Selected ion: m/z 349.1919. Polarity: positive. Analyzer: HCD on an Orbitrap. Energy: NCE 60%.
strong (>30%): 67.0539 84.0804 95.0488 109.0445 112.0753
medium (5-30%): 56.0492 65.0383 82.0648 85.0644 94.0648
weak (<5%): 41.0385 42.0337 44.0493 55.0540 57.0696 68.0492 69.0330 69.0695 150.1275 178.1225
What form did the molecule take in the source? [M+H]+
What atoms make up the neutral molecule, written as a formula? C19H25FN2O3
Known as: N-[(4-fluorophenyl)methyl]-1-(1-hydroxycyclopentanecarbonyl)piperidine-4-carboxamide
Which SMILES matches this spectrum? O=C(NCc1ccc(F)cc1)C1CCN(C(=O)C2(O)CCCC2)CC1
